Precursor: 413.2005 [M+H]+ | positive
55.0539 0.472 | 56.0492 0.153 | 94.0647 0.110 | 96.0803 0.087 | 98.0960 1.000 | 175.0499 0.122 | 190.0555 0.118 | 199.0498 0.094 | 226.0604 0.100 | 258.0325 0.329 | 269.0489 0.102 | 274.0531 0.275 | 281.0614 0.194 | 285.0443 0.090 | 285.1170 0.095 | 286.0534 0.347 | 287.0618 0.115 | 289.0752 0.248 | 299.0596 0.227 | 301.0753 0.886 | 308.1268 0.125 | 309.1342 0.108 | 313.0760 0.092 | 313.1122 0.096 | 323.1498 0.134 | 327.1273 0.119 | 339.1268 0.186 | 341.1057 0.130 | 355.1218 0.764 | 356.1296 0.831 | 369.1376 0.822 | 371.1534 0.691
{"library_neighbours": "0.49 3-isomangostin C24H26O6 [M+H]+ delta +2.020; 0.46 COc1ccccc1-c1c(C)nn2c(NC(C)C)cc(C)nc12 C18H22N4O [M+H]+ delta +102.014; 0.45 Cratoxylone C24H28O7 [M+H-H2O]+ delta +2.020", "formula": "C22H28N4O2S", "groups": "methoxy; nitrile; thioether; benzene ring; piperidine; pyrimidine", "smiles": "CCCOc1ccc(-c2nc(SC)nc(N3CCC(C)CC3)c2C#N)cc1OC", "instrument": "Orbitrap ID-X", "collision_energy": "60% (normalized)"}
